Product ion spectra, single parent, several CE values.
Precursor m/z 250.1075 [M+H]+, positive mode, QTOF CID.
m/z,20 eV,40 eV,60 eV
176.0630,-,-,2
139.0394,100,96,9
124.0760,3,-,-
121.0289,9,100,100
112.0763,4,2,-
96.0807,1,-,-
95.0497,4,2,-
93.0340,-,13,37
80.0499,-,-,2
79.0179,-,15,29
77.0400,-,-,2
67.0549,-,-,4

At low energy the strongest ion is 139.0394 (C7H7O3+), but at high energy 121.0289 (C7H5O2+) outgrows it.
Q: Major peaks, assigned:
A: 139.0394 C7H7O3+, 121.0289 C7H5O2+, 93.0340 C6H5O+, 79.0179 C5H3O+
Q: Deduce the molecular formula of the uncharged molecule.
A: C13H15NO4
Q: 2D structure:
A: Cc1oc(CNC(=O)C2CC=CC2)cc1C(=O)O
